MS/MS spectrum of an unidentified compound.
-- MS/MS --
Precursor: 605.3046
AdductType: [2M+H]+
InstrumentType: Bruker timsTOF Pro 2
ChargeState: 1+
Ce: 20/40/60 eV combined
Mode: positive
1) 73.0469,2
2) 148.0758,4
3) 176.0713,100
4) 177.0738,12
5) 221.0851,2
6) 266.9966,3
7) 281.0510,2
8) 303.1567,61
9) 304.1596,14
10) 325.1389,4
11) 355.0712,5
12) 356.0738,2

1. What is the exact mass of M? 302.1491
2. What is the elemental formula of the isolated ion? C28H37N12O4+
3. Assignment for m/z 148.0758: C9H10NO+
4. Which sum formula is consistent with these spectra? C14H18N6O2
5. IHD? 9
6. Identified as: 3-acetamido-4-methyl-N-[1-(1-methyl-1H-1,2,3,4-tetrazol-5-yl)ethyl]benzamide
7. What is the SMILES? CC(=O)Nc1cc(C(=O)NC(C)c2nnnn2C)ccc1C
